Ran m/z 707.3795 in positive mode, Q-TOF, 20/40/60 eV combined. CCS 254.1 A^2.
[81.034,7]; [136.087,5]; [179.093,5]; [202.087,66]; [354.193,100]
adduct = [2M+H]+
formula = C19H23N5O2
fragments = 354.193 C19H24N5O2+; 202.087 C12H12NO2+; 179.093 C8H11N4O+; 136.087 C7H10N3+; 81.034 C5H5O+
groups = amide, furan
smiles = Cc1cc(C(=O)NCCc2nnc3n2CCC3)c(C)n1Cc1ccco1
